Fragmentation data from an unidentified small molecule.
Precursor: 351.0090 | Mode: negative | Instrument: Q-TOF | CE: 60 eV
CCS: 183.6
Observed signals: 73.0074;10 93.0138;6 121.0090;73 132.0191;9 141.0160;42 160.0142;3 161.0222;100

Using [M-H]-, the arithmetic 351.0090 + 1.0073 gives 352.0163 Da for M.
Of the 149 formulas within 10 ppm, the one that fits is C12H11F3N2O3S2 (-0.1 ppm, RDBE 7).
Annotated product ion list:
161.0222 C7H4F3O-, loss of C5H6N2O2S2
160.0142 C7H3F3O-, loss of C5H7N2O2S2
132.0191 C6H3F3-, loss of C6H7N2O3S2
121.0090 C7H2FO-, loss of C5H8F2N2O2S2
73.0074 C6H-, loss of C6H9F3N2O3S2
Annotated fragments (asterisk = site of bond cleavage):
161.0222 *c1cc(C(F)(F)F)ccc1O
160.0142 *c1cc(C(F)(F)F)ccc1O
Output: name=2-hydroxy-N-[(4-methyl-1,3-thiazol-2-yl)methyl]-5-(trifluoromethyl)benzene-1-sulfonamide; formula=C12H11F3N2O3S2; smiles=c1(O)ccc(C(F)(F)F)cc1S(=O)(=O)NCc1nc(C)cs1
